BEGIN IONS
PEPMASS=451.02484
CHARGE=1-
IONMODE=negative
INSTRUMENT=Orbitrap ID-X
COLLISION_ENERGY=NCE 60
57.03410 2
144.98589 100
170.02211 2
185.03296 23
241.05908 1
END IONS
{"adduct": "[M+Cl]-", "candidate_formulas": "C18H13ClF4N2O3 (+0.9 ppm), C14H14F6N4S2 (-2.3 ppm), C12H17F5O8S (-2.4 ppm); 142 CHNOPSFCl formulas within 5 ppm", "formula": "C18H13ClF4N2O3", "precursor_ion": "C18H13Cl2F4N2O3-", "smiles": "CC(O)(COc1ccc(Cl)c(F)c1)C(=O)Nc1ccc(C#N)c(C(F)(F)F)c1", "name": "S-23"}
